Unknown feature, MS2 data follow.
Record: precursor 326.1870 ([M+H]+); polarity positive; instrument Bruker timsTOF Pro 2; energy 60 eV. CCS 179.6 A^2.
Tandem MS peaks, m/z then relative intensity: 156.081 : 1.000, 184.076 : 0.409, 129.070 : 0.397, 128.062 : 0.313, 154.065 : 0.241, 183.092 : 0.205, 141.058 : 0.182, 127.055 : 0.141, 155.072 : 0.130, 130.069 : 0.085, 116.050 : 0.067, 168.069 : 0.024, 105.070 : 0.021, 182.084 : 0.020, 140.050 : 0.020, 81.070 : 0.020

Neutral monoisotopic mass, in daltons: 325.1790
Top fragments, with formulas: 184.076 C12H10NO+; 156.081 C11H10N+; 154.065 C11H8N+
Annotation, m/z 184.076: C12H10NO+
Loss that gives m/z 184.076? C7H14N2O
Formula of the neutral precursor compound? C19H23N3O2
Compute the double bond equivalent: 10
Groups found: amide; benzene ring; pyridine
Structure, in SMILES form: Cc1cc(C(=O)NC2CCC(C(N)=O)CC2)c2nccc(C)c2c1
